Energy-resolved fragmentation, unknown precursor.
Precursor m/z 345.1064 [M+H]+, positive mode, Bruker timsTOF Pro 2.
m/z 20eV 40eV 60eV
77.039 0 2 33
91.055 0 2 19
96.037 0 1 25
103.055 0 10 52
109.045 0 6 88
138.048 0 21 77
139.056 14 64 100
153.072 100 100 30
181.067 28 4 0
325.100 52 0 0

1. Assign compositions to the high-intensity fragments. 325.100 C15H15F2N2O4+; 138.048 C8H7FO+; 96.037 C6H5F+; 91.055 C7H7+; 77.039 C6H5+
2. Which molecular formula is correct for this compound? C15H15F3N2O4
3. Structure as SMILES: c1(C)onc(OC(F)F)c1NC(=O)CCc1cccc(OC)c1F
